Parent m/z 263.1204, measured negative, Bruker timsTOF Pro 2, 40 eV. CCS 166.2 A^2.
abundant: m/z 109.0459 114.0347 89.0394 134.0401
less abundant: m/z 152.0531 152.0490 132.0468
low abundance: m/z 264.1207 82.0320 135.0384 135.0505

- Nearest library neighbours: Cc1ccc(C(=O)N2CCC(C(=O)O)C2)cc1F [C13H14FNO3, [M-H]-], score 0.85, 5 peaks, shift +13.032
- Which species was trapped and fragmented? [M-H]-
- Determine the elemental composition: C14H17FN2O2
- MS2 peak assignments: 114.0347 C8H4N-, 109.0459 C7H6F-, 89.0394 C7H5-
- Groups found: amide; lactam; benzene ring; aryl fluoride
- Structure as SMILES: CCN1CC(NC(=O)c2ccc(C)c(F)c2)CC1=O
- Structure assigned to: N-(1-ethyl-5-oxopyrrolidin-3-yl)-3-fluoro-4-methylbenzamide
